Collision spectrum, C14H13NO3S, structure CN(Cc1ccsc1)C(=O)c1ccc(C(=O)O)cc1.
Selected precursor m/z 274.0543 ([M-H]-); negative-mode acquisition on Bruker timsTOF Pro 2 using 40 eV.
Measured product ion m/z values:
abundant, 30-100% at m/z 134.061 [C8H8NO-], 133.054 [C8H7NO-], 76.033 [C6H4-], 230.065 [C13H12NOS-].
less abundant, 5-30% at m/z 161.007, 82.996 [C4H3S-], 77.044.
low abundance, 0-5% at m/z 159.025, 187.023, 173.043, 187.027, 152.016 [C7H6NOS-].
CCS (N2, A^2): 173.6
